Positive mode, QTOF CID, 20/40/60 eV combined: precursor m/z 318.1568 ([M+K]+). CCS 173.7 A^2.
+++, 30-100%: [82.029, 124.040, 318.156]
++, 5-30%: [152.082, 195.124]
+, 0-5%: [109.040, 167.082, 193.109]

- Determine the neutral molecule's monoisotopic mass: 279.1947
- Report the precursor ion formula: C15H25KN3O2+
- Assign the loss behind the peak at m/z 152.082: C8H15KO
- MolecularFormula: C15H25N3O2
- Structure, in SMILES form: CCn1nc(C)c(CNC(=O)C(C)(O)C2CCC2)c1C
